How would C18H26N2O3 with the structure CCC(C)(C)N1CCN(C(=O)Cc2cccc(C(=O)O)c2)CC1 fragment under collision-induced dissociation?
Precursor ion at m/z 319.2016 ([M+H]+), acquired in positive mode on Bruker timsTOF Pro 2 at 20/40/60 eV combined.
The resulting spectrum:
mz,intensity,formula
87.092,24,C4H11N2+
135.045,22,C8H7O2+
206.082,3,C11H12NO3+
231.114,10,C13H15N2O2+
232.108,2,
249.125,100,C13H17N2O3+
319.203,9,C18H27N2O3+
CCS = 173.9
